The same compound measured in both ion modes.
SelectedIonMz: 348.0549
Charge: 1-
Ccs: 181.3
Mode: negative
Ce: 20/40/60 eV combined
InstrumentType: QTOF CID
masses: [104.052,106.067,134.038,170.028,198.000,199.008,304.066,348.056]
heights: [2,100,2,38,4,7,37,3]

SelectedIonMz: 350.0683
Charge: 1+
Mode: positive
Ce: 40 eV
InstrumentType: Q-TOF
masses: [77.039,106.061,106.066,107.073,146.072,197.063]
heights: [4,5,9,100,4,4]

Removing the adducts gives 349.0622 from 348.0549 as [M-H]-; 349.0610 from 350.0683 as [M+H]+.
1. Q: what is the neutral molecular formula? C16H15NO6S
2. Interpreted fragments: from the [M+H]+ precursor, 107.073 C7H9N+; 106.066 C7H8N+; 77.039 C6H5+
3. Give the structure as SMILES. Cc1ccc(NS(=O)(=O)c2cc3c(c(C(=O)O)c2)OCCO3)cc1
4. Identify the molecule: 7-[(4-methylphenyl)sulfamoyl]-2,3-dihydro-1,4-benzodioxine-5-carboxylic acid
